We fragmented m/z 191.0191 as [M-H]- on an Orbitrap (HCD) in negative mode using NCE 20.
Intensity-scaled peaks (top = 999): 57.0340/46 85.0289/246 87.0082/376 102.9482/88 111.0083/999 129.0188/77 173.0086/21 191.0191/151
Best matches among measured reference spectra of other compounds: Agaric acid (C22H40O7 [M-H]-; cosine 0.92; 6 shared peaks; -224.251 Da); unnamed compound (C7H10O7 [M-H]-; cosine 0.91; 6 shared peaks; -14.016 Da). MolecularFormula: C6H8O7. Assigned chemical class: Organic acids and derivatives > Carboxylic acids and derivatives > Tricarboxylic acids and derivatives. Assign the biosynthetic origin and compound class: Fatty acids; Fatty Acids and Conjugates; Hydroxy fatty acids. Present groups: carboxylic acid; alcohol. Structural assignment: O=C(O)CC(O)(CC(=O)O)C(=O)O. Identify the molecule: citric acid. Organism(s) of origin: Caenorhabditis elegans, Aronia melanocarpa, Vaccinium macrocarpon, among others.
